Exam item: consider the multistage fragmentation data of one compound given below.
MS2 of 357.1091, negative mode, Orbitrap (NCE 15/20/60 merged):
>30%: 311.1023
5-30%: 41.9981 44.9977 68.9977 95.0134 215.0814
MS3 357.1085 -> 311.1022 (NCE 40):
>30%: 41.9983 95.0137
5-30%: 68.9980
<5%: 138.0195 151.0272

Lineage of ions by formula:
C18H17N2O6- -(CH2O2)-> C17H15N2O4-
{"adduct": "[M+HCOO]-", "formula": "C17H16N2O4", "class": "Indoles", "name": "Piromelatine", "smiles": "COc1ccc2[nH]cc(CCNC(=O)c3cc(=O)cco3)c2c1"}
